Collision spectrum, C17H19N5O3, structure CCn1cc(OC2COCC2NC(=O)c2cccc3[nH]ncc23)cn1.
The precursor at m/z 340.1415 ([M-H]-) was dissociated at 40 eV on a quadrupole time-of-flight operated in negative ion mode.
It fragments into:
228.0779 (100, C12H10N3O2-), 116.0373 (56), 143.0613 (37), 142.0404 (20, C8H4N3-), 117.0454 (20, C7H5N2-), 340.1410 (17, C17H18N5O3-), 199.0745 (11), 198.0669 (8, C11H8N3O-), 145.0401 (6, C8H5N2O-), 156.0674 (5), 200.0837 (5, C11H10N3O-), 185.0718 (4, C11H9N2O-), 89.0258 (3)
